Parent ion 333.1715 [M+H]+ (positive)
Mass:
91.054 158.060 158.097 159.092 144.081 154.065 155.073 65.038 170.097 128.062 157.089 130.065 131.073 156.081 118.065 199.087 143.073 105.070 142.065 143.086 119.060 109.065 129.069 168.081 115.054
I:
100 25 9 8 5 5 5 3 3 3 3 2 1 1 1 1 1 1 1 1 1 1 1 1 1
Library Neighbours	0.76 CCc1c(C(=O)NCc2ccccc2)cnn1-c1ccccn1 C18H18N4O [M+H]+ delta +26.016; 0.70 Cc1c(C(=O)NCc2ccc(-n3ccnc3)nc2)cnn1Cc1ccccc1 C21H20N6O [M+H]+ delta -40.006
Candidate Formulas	C14H25ClF4N2 (0.0 ppm), C13H26F2O7 (-1.3 ppm), C20H20N4O (+1.5 ppm), C9H23ClF2N8O (-2.8 ppm), C10H26F2N6S2 (+4.2 ppm); 23 CHNOPSFCl formulas within 5 ppm
Formula	C20H20N4O
Fragments	91.054 C7H7+
Diagnostic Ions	91.054 = benzyl/tropylium
Groups	amide; benzene ring
Smiles	Cc1ccc(-n2nnc(C(=O)NCc3ccccc3)c2C2CC2)cc1
Instrument	Orbitrap ID-X
Collision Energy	NCE 60
